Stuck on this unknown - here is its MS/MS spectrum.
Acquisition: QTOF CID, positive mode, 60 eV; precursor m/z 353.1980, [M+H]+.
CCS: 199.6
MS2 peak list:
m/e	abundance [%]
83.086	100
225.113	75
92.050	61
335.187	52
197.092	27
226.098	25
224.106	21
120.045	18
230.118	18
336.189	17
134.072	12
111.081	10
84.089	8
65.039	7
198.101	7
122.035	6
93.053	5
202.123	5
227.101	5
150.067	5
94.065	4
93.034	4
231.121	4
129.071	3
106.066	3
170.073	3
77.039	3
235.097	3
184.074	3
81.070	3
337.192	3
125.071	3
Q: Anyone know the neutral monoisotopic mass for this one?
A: 352.1899
Q: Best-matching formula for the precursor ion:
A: C20H25N4O2+
Q: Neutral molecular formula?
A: C20H24N4O2
Q: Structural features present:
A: amide; benzene ring; pyrazole
Q: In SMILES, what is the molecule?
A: O=C(Nc1cc2n(n1)CCC2)c1cccc(NC(=O)C2CCCCC2)c1
